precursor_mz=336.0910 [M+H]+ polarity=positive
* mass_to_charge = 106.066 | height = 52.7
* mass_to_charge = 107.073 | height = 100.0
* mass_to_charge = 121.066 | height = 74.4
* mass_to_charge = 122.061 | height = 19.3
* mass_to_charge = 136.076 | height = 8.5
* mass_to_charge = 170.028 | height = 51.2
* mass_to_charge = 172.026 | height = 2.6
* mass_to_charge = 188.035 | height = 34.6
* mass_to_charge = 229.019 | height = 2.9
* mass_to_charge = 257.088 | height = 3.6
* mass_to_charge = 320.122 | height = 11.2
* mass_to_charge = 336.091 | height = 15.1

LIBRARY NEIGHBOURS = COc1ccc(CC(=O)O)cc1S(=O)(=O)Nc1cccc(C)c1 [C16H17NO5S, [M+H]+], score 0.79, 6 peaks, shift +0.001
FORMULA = C16H17NO5S
FRAGMENTS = 121.066 C8H9O+, 107.073 C7H9N+, 106.066 C7H8N+
GROUPS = carboxylic acid, methoxy, aniline nitrogen, sulfonamide, benzene ring
SMILES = COc1ccc(CC(=O)O)cc1S(=O)(=O)Nc1ccc(C)cc1
NAME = 2-{4-methoxy-3-[(4-methylphenyl)sulfamoyl]phenyl}acetic acid
INSTRUMENT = Bruker timsTOF Pro 2
COLLISION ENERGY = 20 eV
CCS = 170.9
